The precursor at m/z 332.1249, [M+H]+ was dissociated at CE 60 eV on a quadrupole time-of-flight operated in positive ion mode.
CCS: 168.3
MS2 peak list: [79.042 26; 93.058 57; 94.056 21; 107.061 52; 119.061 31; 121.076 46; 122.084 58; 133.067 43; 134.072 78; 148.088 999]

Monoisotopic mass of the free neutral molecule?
331.1166
Assign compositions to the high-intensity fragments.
134.072 C7H8N3+; 122.084 C7H10N2+; 121.076 C7H9N2+; 119.061 C7H7N2+; 107.061 C6H7N2+
Formula:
C14H19F2N3O2S
What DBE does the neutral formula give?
6
Q: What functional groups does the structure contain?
sulfonamide, pyridine
Propose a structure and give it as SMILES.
CN1CCN(S(=O)(=O)CC2CCCC2(F)F)c2cnccc21
Chemical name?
4-[(2,2-difluorocyclopentyl)methanesulfonyl]-1-methyl-1H,2H,3H,4H-pyrido[3,4-b]pyrazine
